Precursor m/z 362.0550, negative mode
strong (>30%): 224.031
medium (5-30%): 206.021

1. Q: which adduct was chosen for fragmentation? [M-H]-
2. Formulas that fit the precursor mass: C14H16ClF2N3O2S (+0.8 ppm), C12H15F2N5O2S2 (-3.4 ppm), C16H14ClF4NO2 (-7.3 ppm); 127 CHNOPSFCl formulas within 10 ppm
3. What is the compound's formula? C14H16ClF2N3O2S
4. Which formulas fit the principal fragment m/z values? 224.031 C6H8F2N3O2S-
5. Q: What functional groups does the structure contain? sulfonamide, benzene ring, pyrazole, aryl chloride
6. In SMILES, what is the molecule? Cn1cc(C(F)F)c(CNS(=O)(=O)CCc2cccc(Cl)c2)n1
7. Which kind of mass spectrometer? Bruker timsTOF Pro 2
8. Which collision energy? 20 eV
9. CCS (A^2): 185.0
